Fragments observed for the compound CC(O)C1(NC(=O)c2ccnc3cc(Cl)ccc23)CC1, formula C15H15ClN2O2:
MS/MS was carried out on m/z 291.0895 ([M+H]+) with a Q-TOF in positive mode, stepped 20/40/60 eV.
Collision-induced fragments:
291.091	839
273.080	214
192.058	78
191.014	65
190.043	67
177.035	78
167.074	89
163.019	999
154.066	67
128.050	233
Collision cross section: 169.6
